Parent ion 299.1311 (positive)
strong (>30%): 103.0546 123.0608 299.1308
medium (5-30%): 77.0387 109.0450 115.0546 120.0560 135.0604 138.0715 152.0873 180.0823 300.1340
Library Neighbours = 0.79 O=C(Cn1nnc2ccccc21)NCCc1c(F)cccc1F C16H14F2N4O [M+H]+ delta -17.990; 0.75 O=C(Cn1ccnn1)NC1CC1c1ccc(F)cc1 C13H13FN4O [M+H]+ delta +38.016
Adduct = [M+H]+
Neutral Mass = 298.1230
Formula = C16H15FN4O
Fragments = 152.0873 C9H11FN+, 123.0608 C8H8F+, 103.0546 C8H7+
Diagnostic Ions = 109.0450 = fluorobenzyl; 77.0387 = phenyl
Smiles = n1nn(CC(=O)NCCc2cccc(F)c2)c2ccccc12
Name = 2-(1H-1,2,3-benzotriazol-1-yl)-N-[2-(3-fluorophenyl)ethyl]acetamide
Instrument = Bruker timsTOF Pro 2
Collision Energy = stepped 20/40/60 eV
Ccs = 164.2
